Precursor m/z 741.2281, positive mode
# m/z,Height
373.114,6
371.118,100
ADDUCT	[2M+H]+
FORMULA	C18H18N4O3S
INSTRUMENT	Bruker timsTOF Pro 2
COLLISION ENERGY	20 eV
CCS	261.2
